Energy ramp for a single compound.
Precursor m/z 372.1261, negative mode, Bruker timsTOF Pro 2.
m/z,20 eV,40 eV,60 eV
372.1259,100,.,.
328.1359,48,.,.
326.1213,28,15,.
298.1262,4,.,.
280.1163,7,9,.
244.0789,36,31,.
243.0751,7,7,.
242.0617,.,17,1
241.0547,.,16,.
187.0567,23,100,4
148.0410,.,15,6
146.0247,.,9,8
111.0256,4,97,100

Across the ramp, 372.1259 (C20H19FNO5-) is the base peak at the low end and 111.0256 (C6H4FO-) at the high end.
1. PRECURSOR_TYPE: [M-H]-
2. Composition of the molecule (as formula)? C20H20FNO5
3. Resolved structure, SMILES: c1(Oc2ccc(C(=O)N(CC(=O)O)C3CCOCC3)cc2)cccc(F)c1
